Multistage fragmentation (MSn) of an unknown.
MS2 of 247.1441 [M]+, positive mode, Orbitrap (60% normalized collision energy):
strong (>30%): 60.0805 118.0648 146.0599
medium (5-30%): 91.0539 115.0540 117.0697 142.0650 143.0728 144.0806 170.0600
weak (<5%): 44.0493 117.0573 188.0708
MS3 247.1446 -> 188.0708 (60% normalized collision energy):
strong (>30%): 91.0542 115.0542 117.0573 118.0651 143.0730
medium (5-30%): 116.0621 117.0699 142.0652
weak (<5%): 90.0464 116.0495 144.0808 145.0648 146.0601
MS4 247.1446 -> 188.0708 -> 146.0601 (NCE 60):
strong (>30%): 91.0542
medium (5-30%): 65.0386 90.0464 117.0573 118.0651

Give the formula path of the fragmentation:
C14H19N2O2+ -(C3H9N)-> C11H10NO2+ -(C2H2O)-> C9H8NO+
Formula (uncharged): C14H19N2O2+
What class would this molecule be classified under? Organic acids and derivatives > Carboxylic acids and derivatives > Amino acids, peptides, and analogues
Q: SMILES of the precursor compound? C[N+](C)(C)C(Cc1c[nH]c2ccccc12)C(=O)O
Compound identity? Hypaphorine
